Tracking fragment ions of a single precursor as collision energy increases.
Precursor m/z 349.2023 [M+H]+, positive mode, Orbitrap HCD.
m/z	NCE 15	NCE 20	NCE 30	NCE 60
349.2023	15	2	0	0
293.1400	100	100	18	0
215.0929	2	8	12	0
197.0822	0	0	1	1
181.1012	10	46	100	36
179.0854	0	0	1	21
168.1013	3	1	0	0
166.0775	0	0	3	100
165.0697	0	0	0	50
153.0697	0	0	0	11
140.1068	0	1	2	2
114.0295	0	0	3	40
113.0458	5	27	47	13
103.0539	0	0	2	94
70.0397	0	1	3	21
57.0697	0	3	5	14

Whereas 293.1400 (C17H17N4O+) is the most intense fragment under gentle conditions, 166.0775 (C13H10+) prevails under harsh ones.
FRAGMENTS	293.1400 C17H17N4O+; 215.0929 C11H11N4O+; 181.1012 C14H13+; 179.0854 C14H11+; 166.0775 C13H10+; 165.0697 C13H9+; 113.0458 C3H5N4O+; 103.0539 C8H7+
FORMULA	C21H24N4O
SMILES	CC(C)(C)n1cnc(C(=O)NCC(c2ccccc2)c2ccccc2)n1
NAME	1-tert-butyl-N-(2,2-diphenylethyl)-1H-1,2,4-triazole-3-carboxamide
